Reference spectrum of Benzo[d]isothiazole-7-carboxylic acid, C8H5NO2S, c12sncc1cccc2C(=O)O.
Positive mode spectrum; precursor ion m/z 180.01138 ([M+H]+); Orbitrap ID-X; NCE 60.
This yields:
above 30% of base peak: m/z 109.01037 134.00567
5-30%: m/z 63.02265 65.03827 90.03351 106.99471 136.02133 152.01628 162.00059
below 5%: m/z 102.03360 103.04137 120.04414 132.99782
